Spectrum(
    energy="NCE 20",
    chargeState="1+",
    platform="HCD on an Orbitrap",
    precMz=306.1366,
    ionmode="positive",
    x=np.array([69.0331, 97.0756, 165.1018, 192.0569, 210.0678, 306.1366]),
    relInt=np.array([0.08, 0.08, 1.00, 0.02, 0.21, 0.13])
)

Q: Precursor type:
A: [M+H]+
Q: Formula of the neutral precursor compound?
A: C16H20ClN3O
Q: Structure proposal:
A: c1cc(C)c(NC(=O)C(C)Cn2nc(C)cc2C)cc1Cl
